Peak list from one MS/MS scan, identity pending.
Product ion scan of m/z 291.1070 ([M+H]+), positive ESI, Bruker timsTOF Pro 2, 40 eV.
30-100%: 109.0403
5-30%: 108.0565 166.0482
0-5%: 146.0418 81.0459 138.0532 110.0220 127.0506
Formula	C11H13F3N4O2
Smiles	Cn1cnc(C(=O)NC2CCN(CC(F)(F)F)C2=O)c1
